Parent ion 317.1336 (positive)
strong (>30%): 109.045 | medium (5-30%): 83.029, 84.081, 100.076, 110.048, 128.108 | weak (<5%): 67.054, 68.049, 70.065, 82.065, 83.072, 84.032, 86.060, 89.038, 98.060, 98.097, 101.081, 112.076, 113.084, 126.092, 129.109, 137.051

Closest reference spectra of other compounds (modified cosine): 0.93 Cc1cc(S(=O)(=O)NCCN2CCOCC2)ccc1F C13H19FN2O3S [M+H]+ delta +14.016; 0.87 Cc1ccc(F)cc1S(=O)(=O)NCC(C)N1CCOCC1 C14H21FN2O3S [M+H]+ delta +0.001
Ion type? [M+H]+
Composition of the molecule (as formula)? C14H21FN2O3S
Interpreted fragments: 128.108 C7H14NO+, 109.045 C7H6F+, 100.076 C5H10NO+, 84.081 C5H10N+, 82.065 C5H8N+
Which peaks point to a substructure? 109.045 = fluorobenzyl, 100.076 = methylene-morpholinium
Canonical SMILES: Cc1ccc(S(=O)(=O)NC(C)CN2CCOCC2)cc1F
Which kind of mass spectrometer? Bruker timsTOF Pro 2
Which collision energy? 60 eV
CCS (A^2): 169.6
